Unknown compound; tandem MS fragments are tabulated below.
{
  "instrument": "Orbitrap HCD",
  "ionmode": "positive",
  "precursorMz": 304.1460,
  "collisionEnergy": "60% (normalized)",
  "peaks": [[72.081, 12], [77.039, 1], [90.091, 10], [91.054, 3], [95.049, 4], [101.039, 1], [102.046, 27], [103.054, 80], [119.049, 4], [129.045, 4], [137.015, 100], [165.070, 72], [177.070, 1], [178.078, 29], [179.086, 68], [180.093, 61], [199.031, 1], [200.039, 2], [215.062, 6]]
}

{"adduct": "[M+H]+", "neutral_mass": "303.1390", "precursor_ion": "C18H23ClNO+", "fragments": "165.070 C13H9+; 137.015 C8H6Cl+; 103.054 C8H7+", "formula": "C18H22ClNO", "rdbe": "8", "class": "Diphenylmethanes", "groups": "tertiary amine, benzene ring, aryl chloride", "smiles": "CN(C)CCOC(C)(c1ccccc1)c1ccc(Cl)cc1", "name": "Chlorphenoxamine"}
